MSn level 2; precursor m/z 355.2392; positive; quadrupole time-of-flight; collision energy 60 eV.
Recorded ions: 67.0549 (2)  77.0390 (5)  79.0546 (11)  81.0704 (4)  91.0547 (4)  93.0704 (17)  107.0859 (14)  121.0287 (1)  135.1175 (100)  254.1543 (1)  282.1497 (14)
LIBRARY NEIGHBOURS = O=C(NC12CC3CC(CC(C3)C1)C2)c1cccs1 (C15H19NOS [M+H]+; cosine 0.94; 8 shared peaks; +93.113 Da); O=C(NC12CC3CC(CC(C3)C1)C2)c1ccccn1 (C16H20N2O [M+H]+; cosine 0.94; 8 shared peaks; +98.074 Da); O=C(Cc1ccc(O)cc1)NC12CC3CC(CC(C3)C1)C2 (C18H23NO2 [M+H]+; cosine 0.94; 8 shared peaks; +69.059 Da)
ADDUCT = [M+H]+
FORMULA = C22H30N2O2
FRAGMENTS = 282.1497 C18H20NO2+; 135.1175 C10H15+; 107.0859 C8H11+; 93.0704 C7H9+; 79.0546 C6H7+
NEUTRAL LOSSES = C4H11N (diethylamine) to 282.1497
DIAGNOSTIC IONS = 77.0390 = phenyl
SMILES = c1ccc(NC(=O)C23CC4CC(CC(C4)C2)C3)cc1C(=O)N(CC)CC
